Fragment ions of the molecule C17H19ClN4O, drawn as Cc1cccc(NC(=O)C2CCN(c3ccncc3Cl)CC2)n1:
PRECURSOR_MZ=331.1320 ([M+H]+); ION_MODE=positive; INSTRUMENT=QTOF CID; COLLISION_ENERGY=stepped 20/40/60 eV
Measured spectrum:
m_z = 331.1324 int = 999, m_z = 223.0637 int = 796, m_z = 109.0764 int = 383, m_z = 195.0685 int = 305, m_z = 141.0216 int = 195, m_z = 92.0498 int = 186, m_z = 205.0531 int = 121, m_z = 187.0868 int = 98, m_z = 139.0056 int = 60
CCS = 181.9
